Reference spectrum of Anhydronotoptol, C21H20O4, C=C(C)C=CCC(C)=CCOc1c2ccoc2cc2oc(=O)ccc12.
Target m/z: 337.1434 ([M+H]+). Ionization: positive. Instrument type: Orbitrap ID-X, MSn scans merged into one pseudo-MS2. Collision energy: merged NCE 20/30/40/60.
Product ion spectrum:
65.038 0.13 | 91.054 0.52 | 109.101 0.11 | 119.049 0.08 | 131.049 0.15 | 147.044 0.48 | 187.112 0.18 | 203.034 1.00
